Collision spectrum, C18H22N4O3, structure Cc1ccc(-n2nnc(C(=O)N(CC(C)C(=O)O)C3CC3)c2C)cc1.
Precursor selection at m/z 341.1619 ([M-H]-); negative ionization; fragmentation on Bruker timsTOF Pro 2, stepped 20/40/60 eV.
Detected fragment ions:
idx	M/Z	height [%]
1	129.059	3
2	143.075	13
3	144.082	84
4	172.088	43
5	184.100	3
6	186.080	3
7	255.125	100
8	341.162	39
